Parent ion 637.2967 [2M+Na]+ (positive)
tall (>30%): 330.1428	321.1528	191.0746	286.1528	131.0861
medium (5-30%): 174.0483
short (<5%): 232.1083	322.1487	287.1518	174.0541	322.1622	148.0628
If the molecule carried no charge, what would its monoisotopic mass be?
307.1532
Formula:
C15H21N3O4
Assign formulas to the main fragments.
330.1428 C15H21N3NaO4+, 286.1528 C14H21N3NaO2+, 232.1083 C12H14N3O2+
Report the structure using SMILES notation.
Cn1nc(C2CCCN(C(=O)OCC3CC3)C2)cc1C(=O)O
MS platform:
Bruker timsTOF Pro 2
CE:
stepped 20/40/60 eV
Collision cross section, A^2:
249.3
